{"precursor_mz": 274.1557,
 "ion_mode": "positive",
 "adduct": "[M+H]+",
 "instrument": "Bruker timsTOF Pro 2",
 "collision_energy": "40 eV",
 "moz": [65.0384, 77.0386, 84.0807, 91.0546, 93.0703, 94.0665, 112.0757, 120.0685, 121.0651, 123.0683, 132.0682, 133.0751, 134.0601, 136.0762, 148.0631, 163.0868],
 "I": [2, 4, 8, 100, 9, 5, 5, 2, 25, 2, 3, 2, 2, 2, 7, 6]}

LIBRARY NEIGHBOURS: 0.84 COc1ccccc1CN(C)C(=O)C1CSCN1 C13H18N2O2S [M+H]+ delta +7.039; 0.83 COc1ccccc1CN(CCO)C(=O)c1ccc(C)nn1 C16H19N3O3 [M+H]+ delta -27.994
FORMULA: C15H19N3O2
DIAGNOSTIC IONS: 91.0546 = benzyl/tropylium, 84.0807 = tetrahydropyridinium (piperidine type), 77.0386 = phenyl
GROUPS: methoxy; secondary amine; benzene ring; piperidine
SMILES: COc1ccccc1Cc1noc(C2CCNCC2)n1
